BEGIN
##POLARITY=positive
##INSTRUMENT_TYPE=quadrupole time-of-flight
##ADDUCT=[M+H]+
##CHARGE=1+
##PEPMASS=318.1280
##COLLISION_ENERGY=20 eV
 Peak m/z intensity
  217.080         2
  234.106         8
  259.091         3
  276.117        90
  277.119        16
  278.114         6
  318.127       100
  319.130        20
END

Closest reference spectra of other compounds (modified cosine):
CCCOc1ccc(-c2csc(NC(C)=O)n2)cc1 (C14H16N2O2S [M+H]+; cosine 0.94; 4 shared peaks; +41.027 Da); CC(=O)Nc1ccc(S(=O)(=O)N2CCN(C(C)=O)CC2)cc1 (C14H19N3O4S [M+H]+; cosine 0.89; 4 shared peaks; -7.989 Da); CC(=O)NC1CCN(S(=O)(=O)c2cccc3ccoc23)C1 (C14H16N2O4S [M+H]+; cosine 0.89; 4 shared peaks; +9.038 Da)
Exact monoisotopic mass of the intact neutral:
317.1198
So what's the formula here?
C16H19N3O2S
Main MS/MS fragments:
276.117 C14H18N3OS+, 234.106 C12H16N3S+
Annotated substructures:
amide, benzene ring, thiazole
Candidate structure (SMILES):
CC(=O)NCCCc1ccc(-c2csc(NC(C)=O)n2)cc1
